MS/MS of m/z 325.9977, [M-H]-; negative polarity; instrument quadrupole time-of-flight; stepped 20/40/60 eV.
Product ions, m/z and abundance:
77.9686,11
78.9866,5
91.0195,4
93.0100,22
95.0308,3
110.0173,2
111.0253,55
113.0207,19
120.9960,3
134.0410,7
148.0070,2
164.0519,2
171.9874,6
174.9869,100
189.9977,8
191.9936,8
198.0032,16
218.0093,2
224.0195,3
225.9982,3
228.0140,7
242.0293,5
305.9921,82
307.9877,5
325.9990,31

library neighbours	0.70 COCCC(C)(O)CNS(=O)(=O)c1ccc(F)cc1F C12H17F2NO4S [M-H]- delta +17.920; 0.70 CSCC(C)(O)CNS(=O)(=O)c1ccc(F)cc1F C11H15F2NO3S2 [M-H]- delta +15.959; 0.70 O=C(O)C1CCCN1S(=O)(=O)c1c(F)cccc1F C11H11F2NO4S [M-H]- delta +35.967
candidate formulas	C10H11F2NO5S2 (+0.9 ppm), C7H16Cl2NO7P (+2.5 ppm), C7H12F3NO6S2 (-2.6 ppm), C10H7Cl2N7O2 (+3.5 ppm); 86 CHNOPSFCl formulas within 10 ppm
formula	C10H11F2NO5S2
rdbe	5
groups	sulfone, alcohol, sulfonamide, benzene ring, aryl fluoride
smiles	O=S1(=O)CC(O)C(NS(=O)(=O)c2c(F)cccc2F)C1
